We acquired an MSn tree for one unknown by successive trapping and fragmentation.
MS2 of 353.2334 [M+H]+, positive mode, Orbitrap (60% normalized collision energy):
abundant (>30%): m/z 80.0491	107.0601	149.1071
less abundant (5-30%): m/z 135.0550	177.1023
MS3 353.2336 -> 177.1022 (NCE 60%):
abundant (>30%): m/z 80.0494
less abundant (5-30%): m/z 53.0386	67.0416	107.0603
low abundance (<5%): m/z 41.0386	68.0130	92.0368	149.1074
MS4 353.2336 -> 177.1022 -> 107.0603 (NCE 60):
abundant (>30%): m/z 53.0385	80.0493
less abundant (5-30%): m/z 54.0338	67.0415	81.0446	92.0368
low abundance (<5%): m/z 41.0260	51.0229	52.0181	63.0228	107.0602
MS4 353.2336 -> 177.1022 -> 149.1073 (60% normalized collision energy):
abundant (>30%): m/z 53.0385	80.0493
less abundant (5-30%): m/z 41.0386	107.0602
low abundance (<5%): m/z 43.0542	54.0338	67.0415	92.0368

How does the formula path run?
C21H29N4O+ -(C11H16N2)-> C10H13N2O+ -(C4H6O)-> C6H7N2+
C21H29N4O+ -(C11H16N2)-> C10H13N2O+ -(CO)-> C9H13N2+
1. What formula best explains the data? C21H28N4O
2. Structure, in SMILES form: CCCn1ncc(C(=O)NCC2CCN(c3ccccc3)C2)c1C1CC1
